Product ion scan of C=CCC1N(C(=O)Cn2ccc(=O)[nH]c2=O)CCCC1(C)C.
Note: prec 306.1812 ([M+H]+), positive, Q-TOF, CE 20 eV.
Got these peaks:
<mzs>306.1819 112.1124 153.0298 154.1597 137.1326 125.0348 95.0858 81.0701 263.1753 170.0566</mzs>
<intensities>100 97 30 27 17 13 9 4 3 2</intensities>
<assignment>"C16H24N3O3+" "C7H14N+" "C6H5N2O3+" "C10H20N+" "C10H17+" "C5H5N2O2+" "C7H11+" "C6H9+" "" "C6H8N3O3+"</assignment>
CCS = 170.2
